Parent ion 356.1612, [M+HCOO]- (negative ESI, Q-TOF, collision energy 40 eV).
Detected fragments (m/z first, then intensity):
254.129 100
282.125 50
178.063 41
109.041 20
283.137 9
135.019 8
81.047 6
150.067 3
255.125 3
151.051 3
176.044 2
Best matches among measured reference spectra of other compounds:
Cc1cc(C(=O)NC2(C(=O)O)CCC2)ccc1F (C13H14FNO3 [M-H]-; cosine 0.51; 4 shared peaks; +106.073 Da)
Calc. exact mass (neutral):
311.1634
Candidate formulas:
C18H21N3O2 (-1.2 ppm), C13H24F3N3S (-4.2 ppm), C11H26FN5S2 (+5.2 ppm), C16H26NO3P (-6.5 ppm), C17H26ClNO2 (-7.1 ppm); 24 CHNOPSFCl formulas within 10 ppm
What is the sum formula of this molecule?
C18H21N3O2
Formula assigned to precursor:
C19H22N3O4-
Total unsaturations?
10
In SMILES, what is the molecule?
c1(C2CC(NC(=O)c3c(NC(C)=O)c[nH]c3C)C2)ccccc1
